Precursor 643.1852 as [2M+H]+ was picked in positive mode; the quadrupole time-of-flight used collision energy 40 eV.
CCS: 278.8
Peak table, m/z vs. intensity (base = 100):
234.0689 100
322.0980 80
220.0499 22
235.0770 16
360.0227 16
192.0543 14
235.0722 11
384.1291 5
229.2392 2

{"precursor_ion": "C26H31N10O6S2+", "formula": "C13H15N5O3S", "rdbe": "9", "smiles": "N(C(=O)Cn1cnnn1)c1sc2c(c1C(=O)OC)CCCC2", "name": "methyl 2-[2-(1H-1,2,3,4-tetrazol-1-yl)acetamido]-4,5,6,7-tetrahydro-1-benzothiophene-3-carboxylate"}
